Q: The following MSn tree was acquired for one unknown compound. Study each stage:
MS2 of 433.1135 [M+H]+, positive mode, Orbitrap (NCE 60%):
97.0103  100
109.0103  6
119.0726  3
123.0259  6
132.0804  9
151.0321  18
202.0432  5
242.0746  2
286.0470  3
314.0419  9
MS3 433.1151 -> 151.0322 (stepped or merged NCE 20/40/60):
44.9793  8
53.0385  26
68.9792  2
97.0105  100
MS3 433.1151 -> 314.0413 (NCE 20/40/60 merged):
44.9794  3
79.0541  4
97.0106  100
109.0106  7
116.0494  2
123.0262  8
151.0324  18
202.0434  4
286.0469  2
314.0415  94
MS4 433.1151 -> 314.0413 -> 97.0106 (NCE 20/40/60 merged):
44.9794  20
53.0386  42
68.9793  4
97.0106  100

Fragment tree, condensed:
C23H21N4OS2+ -(C8H9N)-> C15H12N3OS2+ -(C10H7N3OS)-> C5H5S+
Question: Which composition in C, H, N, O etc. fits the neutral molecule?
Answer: C23H20N4OS2
Question: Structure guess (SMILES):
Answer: O=C(CSc1nnc(Cc2cccs2)n1-c1ccccc1)N1CCc2ccccc21
